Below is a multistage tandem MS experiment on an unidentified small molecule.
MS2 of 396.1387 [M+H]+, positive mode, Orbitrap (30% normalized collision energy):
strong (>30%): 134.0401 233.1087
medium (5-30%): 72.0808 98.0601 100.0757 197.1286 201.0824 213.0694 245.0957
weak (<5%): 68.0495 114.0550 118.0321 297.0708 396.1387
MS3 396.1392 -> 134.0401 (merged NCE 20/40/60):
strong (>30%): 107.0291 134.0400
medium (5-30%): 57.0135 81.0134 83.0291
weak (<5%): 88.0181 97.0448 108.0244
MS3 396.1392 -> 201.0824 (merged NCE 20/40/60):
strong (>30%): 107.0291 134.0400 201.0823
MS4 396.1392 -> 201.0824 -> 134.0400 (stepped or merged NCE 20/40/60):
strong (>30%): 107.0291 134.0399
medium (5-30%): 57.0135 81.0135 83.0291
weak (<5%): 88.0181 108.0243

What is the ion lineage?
C18H23FN3O4S+ -(C10H18N2O4S)-> C8H5FN+
Neutral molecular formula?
C18H22FN3O4S
Structure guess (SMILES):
COC1CC(C(=O)N2CCCC2)N(S(=O)(=O)Cc2cc(C#N)ccc2F)C1
So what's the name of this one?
4-fluoro-3-({[(2S,4S)-4-methoxy-2-(pyrrolidine-1-carbonyl)pyrrolidin-1-yl]sulfonyl}methyl)benzonitrile
